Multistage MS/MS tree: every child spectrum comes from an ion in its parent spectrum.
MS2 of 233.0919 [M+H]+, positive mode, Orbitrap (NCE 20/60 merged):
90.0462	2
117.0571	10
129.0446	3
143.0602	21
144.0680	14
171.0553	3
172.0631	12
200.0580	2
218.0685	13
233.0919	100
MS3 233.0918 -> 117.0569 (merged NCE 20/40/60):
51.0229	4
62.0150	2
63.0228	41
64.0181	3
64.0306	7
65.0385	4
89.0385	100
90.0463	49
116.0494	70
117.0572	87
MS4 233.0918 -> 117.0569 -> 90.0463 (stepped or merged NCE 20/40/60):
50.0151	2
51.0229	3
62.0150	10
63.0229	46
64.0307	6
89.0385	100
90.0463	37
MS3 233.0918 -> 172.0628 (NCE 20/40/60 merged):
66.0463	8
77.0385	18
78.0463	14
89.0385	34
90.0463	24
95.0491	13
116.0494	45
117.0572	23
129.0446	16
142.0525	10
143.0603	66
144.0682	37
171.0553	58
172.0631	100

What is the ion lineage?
C12H13N2O3+ -(C2H5O2)-> C10H8N2O+
formula: C12H12N2O3
smiles: COc1ccc(C)cc1-n1cnc(C(=O)O)c1
